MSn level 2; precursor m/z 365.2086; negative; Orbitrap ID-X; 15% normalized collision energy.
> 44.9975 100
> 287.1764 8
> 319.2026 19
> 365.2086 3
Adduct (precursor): [M+HCOO]-. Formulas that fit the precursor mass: C18H28N2O3 (+1.3 ppm), C16H33O4P (-3.9 ppm), C12H29N6O2P (+4.5 ppm); 8 CHNOPSFCl formulas within 5 ppm. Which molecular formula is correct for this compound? C18H28N2O3. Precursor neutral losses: CH2O2 (formic acid from the adduct) to 319.2026. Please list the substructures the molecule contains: amide, alcohol, methoxy, secondary amine, benzene ring, pyrrolidine. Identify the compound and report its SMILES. COC(C1CCCN1)C(C)C(=O)NC(C)C(O)c1ccccc1. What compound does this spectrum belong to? Dap-NE.
